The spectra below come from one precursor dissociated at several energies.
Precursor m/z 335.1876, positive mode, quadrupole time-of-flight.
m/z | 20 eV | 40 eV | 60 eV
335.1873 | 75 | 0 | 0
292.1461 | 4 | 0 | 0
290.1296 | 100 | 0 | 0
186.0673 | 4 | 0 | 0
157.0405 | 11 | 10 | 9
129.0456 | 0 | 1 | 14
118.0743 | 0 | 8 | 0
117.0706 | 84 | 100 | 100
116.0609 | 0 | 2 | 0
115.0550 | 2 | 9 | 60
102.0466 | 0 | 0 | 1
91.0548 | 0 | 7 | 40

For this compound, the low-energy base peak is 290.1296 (C18H16N3O+) and the high-energy base peak is 117.0706 (C9H9+).
Q: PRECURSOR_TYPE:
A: [M+H]+
Q: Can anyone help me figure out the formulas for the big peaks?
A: 290.1296 C18H16N3O+, 157.0405 C9H5N2O+, 129.0456 C8H5N2+, 117.0706 C9H9+, 115.0550 C9H7+, 91.0548 C7H7+
Q: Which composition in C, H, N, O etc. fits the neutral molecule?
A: C20H22N4O
Q: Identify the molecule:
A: N-(2-{4-[(dimethylamino)methyl]phenyl}ethyl)quinoxaline-6-carboxamide
Q: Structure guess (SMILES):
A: CN(C)Cc1ccc(CCNC(=O)c2ccc3nccnc3c2)cc1
